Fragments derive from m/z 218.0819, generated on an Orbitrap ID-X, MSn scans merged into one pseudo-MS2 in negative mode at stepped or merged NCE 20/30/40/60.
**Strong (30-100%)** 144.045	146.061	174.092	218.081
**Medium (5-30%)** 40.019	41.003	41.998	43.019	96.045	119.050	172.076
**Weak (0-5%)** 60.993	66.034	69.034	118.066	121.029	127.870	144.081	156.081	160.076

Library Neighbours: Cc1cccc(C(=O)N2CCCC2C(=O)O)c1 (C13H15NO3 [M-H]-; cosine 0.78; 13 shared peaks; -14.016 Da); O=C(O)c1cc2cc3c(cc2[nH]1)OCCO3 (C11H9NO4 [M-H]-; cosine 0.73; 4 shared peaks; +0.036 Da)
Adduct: [M-H]-
Candidate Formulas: C12H13NO3 (-1.7 ppm), C7H14ClN5O (+2.2 ppm), C7H13F4NO2 (+4.3 ppm); 5 CHNOPSFCl formulas within 5 ppm
Formula: C12H13NO3
Fragments: 174.092 C11H12NO-; 146.061 C9H8NO-; 144.045 C9H6NO-; 41.998 CNO-; 40.019 C2H2N-
Diagnostic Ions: 41.998 = cyanate
Rdbe: 7
Groups: carboxylic acid; amide; benzene ring; pyrrolidine
Smiles: O=C(O)C1CCCN1C(=O)c1ccccc1
